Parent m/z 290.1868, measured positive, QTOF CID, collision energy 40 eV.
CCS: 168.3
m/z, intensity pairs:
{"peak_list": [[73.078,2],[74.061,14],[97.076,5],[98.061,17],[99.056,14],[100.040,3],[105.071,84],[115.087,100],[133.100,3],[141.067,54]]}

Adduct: [M+H]+
Formula: C16H23N3O2
Smiles: CC(=O)NC1CN(C(=O)NCC(C)c2cccc(C)c2)C1
Name: 3-acetamido-N-[2-(3-methylphenyl)propyl]azetidine-1-carboxamide
